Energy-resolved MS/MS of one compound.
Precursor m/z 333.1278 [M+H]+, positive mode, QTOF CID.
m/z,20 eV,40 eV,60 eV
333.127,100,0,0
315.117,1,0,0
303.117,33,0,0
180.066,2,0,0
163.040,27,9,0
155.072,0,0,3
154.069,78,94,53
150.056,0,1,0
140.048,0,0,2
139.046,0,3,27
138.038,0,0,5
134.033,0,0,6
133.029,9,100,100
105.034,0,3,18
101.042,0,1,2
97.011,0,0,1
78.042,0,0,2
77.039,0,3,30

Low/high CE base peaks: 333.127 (C17H21N2O3S+) / 133.029 (C8H5O2+).
What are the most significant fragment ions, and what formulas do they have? 303.117 C16H19N2O2S+, 163.040 C9H7O3+, 154.069 C8H12NS+, 139.046 C7H9NS+, 133.029 C8H5O2+, 105.034 C7H5O+, 77.039 C6H5+. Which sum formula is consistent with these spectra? C17H20N2O3S. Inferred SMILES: CCc1nc(CCNC(=O)c2ccc3c(c2)COCO3)sc1C.
